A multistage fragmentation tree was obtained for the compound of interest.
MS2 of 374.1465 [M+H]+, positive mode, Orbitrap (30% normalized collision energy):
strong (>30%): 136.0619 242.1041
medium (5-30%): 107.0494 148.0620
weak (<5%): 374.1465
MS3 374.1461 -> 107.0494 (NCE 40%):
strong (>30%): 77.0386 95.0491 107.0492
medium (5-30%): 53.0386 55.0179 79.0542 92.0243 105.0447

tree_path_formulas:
C17H20N5O5+ -(C10H13N5O4)-> C7H7O+
Formula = C17H19N5O5
Class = Purine nucleosides
Smiles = OCC1OC(n2cnc3c(NCc4ccc(O)cc4)ncnc32)C(O)C1O
Name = N6-(4-Hydroxybenzyl)-adenosine
Reported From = Solanum lycopersicum, Gastrodia elata
